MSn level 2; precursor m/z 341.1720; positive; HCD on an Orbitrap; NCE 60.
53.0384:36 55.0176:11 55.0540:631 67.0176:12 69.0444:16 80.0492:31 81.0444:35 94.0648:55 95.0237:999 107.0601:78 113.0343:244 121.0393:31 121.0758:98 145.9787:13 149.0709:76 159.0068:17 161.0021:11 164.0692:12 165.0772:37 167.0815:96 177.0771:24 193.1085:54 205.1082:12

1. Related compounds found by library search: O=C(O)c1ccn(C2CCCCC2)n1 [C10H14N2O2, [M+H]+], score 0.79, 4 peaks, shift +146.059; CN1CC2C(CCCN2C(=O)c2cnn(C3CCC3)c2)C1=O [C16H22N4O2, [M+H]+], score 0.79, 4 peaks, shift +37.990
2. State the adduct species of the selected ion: [M+H]+
3. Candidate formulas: C17H20N6O2 (-0.1 ppm), C15H33O2PS2 (-3.6 ppm), C16H24N2O6 (+3.8 ppm), C16H24F4O3 (-4.2 ppm); 24 CHNOPSFCl formulas within 5 ppm
4. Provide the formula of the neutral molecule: C17H20N6O2
5. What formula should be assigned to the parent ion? C17H21N6O2+
6. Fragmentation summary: 193.1085 C9H13N4O+; 165.0772 C7H9N4O+; 149.0709 C8H9N2O+; 121.0758 C7H9N2+; 107.0601 C6H7N2+; 95.0237 C4H3N2O+; 55.0540 C4H7+; 53.0384 C4H5+
7. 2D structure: CCn1c(C)cc2[nH]nc(NC(=O)c3ccnn3C3CCC3)c2c1=O
